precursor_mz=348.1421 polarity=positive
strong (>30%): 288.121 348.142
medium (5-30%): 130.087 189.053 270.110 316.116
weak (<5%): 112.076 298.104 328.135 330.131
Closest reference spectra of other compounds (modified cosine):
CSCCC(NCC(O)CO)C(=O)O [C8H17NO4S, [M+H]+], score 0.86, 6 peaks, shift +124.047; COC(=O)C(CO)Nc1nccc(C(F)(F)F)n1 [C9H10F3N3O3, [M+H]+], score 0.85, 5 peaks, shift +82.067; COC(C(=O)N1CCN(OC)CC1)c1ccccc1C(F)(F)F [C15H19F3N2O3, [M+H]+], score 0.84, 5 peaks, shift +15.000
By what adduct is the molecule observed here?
[M+H]+
Predicted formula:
C16H20F3NO4
Structure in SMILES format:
COC(C(=O)N1CCC(O)(CO)CC1)c1ccccc1C(F)(F)F
Instrument:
Bruker timsTOF Pro 2
Which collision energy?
20 eV
CCS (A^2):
167.4
